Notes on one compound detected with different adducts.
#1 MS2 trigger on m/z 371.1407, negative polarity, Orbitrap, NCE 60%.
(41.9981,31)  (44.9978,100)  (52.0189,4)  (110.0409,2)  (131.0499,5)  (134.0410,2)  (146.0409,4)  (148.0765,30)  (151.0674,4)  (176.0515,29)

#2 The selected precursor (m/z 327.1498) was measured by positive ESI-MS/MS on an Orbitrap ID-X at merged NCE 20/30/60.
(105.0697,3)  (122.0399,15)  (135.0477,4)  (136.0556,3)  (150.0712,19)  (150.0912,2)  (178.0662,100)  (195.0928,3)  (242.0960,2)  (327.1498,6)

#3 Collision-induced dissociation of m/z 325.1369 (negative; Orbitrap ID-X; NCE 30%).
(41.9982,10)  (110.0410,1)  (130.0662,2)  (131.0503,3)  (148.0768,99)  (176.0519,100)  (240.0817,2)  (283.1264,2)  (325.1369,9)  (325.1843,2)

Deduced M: 326.1425 from 371.1407 as [M+HCOO]-, 326.1425 from 327.1498 as [M+H]+, 326.1442 from 325.1369 as [M-H]-.
formula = C19H19FN2O2
fragments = from the [M-H]- precursor, 176.0519 C10H7FNO-, 148.0768 C9H10NO-, 41.9982 CNO-
smiles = O=C(CCc1ccccc1)NC1CC(=O)N(c2ccc(F)cc2)C1
name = N-[1-(4-fluorophenyl)-5-oxopyrrolidin-3-yl]-3-phenylpropanamide
